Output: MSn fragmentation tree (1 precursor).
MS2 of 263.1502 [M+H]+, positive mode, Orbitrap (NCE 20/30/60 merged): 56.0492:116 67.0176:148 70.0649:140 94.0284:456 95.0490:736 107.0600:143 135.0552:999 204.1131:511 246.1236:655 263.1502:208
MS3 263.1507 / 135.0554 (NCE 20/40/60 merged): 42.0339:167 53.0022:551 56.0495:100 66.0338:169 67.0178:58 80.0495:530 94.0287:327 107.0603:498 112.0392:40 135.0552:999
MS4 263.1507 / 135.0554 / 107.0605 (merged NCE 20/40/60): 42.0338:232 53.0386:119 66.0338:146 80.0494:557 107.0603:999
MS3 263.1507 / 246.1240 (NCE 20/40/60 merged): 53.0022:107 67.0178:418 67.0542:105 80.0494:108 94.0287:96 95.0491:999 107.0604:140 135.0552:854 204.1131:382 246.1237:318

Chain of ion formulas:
C13H19N4O2+, minus C6H12N2O gives C7H7N2O+, minus CO gives C6H7N2+
C13H19N4O2+, minus H3N gives C13H16N3O2+
1. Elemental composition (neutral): C13H18N4O2
2. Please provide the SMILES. Cc1ncc(C(=O)NC2(CC(N)=O)CCC2)c(C)n1
